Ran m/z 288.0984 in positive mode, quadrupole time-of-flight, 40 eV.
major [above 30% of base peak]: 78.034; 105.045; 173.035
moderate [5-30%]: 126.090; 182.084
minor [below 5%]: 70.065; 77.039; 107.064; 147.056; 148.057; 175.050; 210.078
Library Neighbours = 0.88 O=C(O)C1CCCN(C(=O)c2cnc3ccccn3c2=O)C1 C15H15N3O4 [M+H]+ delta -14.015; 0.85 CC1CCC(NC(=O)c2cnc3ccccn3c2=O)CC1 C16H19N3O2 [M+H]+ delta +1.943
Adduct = [M+H]+
Neutral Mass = 287.0906
Formula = C14H13N3O4
Precursor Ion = C14H14N3O4+
Fragments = 173.035 C9H5N2O2+; 78.034 C5H4N+; 70.065 C4H8N+
Diagnostic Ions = 70.065 = pyrrolinium (proline/pyrrolidine immonium)
Rdbe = 10
Groups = carboxylic acid, amide, pyridine, pyrrolidine, pyrimidine
Smiles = O=C(O)C1CCCN1C(=O)c1cnc2ccccn2c1=O
